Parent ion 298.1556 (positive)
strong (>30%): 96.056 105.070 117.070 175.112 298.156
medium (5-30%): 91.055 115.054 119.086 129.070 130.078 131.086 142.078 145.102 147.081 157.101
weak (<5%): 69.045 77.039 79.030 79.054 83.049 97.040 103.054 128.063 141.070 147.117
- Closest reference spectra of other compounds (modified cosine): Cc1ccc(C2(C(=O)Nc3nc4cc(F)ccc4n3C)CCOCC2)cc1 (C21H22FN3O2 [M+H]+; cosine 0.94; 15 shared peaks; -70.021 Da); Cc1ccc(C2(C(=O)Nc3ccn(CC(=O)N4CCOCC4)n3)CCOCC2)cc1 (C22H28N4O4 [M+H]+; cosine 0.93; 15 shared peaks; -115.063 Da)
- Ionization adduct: [M+H]+
- Elemental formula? C17H19N3O2
- Substructures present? amide, benzene ring
- Can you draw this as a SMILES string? Cc1ccc(C2(C(=O)Nc3cnccn3)CCOCC2)cc1
- Best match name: 4-(4-methylphenyl)-N-(pyrazin-2-yl)oxane-4-carboxamide
- Instrument: Bruker timsTOF Pro 2
- Collision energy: 20/40/60 eV combined
- CCS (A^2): 178.4
